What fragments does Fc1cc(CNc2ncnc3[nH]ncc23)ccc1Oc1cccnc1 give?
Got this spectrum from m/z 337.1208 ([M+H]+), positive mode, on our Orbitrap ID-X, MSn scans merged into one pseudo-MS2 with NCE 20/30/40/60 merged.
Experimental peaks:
strong (>30%): 51.0229 78.0338 [C5H4N+] 202.0663 [C12H9FNO+]
medium (5-30%): 96.0444 [C5H6NO+] 174.0715 [C11H9FN+] 337.1205 [C17H14FN6O+]
weak (<5%): 146.0526 182.0602 [C12H8NO+]
